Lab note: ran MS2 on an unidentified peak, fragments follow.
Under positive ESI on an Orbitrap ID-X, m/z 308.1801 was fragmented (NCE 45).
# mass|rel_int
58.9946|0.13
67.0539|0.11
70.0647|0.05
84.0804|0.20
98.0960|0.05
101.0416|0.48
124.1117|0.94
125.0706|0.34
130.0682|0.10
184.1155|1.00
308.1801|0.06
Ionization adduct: [M+H]+
MolecularFormula: C16H25N3OS
Substructures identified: tertiary amine; thioether; piperidine; pyrimidine
Library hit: 5-ethyl-2-{[1-(thian-4-yl)piperidin-4-yl]oxy}pyrimidine
Identify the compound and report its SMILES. CCc1cnc(OC2CCN(C3CCSCC3)CC2)nc1
